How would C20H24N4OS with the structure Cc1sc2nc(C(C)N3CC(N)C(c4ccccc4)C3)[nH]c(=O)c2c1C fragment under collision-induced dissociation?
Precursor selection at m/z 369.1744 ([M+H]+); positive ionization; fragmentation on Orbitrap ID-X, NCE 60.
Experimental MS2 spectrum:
Big peaks (> 30 %): 68.0494 [C4H6N+] / 189.1387 [C12H17N2+] / 129.0698 [C10H9+] | Mid-size peaks (5–30 %): 172.1122 [C12H14N+] / 207.0587 [C10H11N2OS+] / 154.0320 / 132.0807 [C9H10N+] / 146.0964 [C10H12N+] / 56.0494 [C3H6N+] / 91.0541 [C7H7+] / 117.0698 [C9H9+] / 85.0760 [C4H9N2+] / 126.0372 | Small peaks (≤ 5 %): 160.1121 [C11H14N+] / 189.0481 [C10H9N2S+] / 54.0338 [C3H4N+] / 128.0620 [C10H8+] / 115.0542 [C9H7+] / 164.0529 / 105.0698 [C8H9+]
